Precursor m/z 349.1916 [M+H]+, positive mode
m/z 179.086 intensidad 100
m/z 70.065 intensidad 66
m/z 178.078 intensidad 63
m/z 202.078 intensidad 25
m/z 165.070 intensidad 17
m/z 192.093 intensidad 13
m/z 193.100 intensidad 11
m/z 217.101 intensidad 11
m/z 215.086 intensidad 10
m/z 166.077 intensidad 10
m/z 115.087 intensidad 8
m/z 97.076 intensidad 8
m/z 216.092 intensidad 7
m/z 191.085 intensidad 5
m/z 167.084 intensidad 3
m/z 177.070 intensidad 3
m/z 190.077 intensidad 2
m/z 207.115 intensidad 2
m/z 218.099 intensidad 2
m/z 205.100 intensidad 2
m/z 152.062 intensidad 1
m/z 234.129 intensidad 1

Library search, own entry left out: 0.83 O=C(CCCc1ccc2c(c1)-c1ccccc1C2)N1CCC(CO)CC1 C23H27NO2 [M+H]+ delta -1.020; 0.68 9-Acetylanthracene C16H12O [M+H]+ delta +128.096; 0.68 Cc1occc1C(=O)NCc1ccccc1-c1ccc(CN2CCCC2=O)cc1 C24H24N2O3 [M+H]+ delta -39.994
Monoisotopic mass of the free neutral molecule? 348.1838
Assigned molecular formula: C22H24N2O2
In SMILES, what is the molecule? O=C(CCCc1ccc2c(c1)-c1ccccc1C2)NC1CCCNC1=O
Identified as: 4-(9H-fluoren-3-yl)-N-(2-oxopiperidin-3-yl)butanamide
Which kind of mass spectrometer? Bruker timsTOF Pro 2
CE: 60 eV
Collision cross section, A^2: 173.3
